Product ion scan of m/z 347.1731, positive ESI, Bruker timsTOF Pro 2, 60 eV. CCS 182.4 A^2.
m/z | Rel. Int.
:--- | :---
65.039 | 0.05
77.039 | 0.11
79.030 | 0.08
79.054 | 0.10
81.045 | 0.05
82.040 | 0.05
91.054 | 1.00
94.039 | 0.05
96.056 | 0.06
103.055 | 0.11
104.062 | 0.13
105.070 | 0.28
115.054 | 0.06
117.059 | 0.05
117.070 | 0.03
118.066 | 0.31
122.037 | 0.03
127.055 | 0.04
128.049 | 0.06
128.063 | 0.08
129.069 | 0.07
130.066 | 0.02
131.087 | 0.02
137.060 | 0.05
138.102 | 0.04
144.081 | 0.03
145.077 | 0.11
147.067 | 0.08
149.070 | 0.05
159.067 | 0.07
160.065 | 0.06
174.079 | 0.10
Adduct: [M+H]+
Neutral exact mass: 346.1654
Candidate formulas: C18H18N8 (+1.1 ppm), C10H19F5N8 (+1.6 ppm), C9H24ClFN8O3 (+4.1 ppm); 54 CHNOPSFCl formulas within 10 ppm
Predicted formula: C18H18N8
Notable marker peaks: 91.054 = benzyl/tropylium, 77.039 = phenyl
Molecular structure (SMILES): c1ncn(Cc2ccc(CNc3ccc4nnc(C5CC5)n4n3)cc2)n1
